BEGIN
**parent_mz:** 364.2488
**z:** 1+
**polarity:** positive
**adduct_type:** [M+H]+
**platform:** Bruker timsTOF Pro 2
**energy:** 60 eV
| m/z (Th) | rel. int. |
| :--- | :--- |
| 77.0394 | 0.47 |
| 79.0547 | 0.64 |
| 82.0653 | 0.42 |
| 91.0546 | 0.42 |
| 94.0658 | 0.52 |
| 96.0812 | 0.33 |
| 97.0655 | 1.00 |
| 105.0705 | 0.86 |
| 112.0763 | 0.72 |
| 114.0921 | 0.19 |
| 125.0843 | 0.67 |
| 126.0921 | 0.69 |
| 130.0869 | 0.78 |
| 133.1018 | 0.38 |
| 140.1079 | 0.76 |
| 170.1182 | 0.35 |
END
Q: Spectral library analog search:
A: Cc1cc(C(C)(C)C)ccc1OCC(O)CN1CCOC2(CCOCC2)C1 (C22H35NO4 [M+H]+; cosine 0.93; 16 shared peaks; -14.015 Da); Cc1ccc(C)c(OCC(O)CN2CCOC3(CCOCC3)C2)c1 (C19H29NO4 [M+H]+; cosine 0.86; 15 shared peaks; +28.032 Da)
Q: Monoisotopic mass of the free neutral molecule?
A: 363.2410
Q: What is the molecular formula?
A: C21H33NO4
Q: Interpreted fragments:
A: 140.1079 C8H14NO+, 130.0869 C6H12NO2+, 126.0921 C7H12NO+, 125.0843 C7H11NO+, 112.0763 C6H10NO+, 105.0705 C8H9+, 97.0655 C6H9O+, 79.0547 C6H7+
Q: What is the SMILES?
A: C(C)(C)(C)c1ccc(OCC(O)CN2CCOC3(CCOCC3)C2)cc1
